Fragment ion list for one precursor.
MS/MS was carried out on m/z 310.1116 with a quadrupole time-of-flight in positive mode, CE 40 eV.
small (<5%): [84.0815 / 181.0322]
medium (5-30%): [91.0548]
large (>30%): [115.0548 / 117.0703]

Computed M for [M+H]+: 310.1116 - 1.0073 = 309.1043
Mass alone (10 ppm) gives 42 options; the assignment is C15H19NO4S, error +2.7 ppm, RDBE 7.
Key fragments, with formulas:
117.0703 C9H9+, loss of C6H11NO4S
115.0548 C9H7+, loss of C6H13NO4S
91.0548 C7H7+, loss of C8H13NO4S; benzyl/tropylium
Cleavage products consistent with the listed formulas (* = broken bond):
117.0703 *C1CC1c1ccccc1
115.0548 *C1CC1c1ccccc1
91.0548 *C(*)c1ccccc1
Assigned: (2S,5S)-5-methyl-1-{[(1RS,2SR)-2-phenylcyclopropyl]sulfonyl}pyrrolidine-2-carboxylic acid / C15H19NO4S / CC1CCC(C(=O)O)N1S(=O)(=O)C1CC1c1ccccc1
Similar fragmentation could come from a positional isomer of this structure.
